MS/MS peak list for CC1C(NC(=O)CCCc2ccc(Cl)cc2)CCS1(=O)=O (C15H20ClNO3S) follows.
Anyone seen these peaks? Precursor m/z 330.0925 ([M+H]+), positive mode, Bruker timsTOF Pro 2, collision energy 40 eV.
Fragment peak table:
125.0157, 100 C7H6Cl+ | 127.0545, 10 C10H7+ | 128.0621, 14 C10H8+ | 139.0313, 5 C8H8Cl+ | 150.0586, 7 C5H12NO2S+ | 151.0313, 3 C9H8Cl+ | 153.0469, 3 C9H10Cl+ | 163.0314, 14 C10H8Cl+ | 181.0418, 24 C10H10ClO+
Collision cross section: 174.3
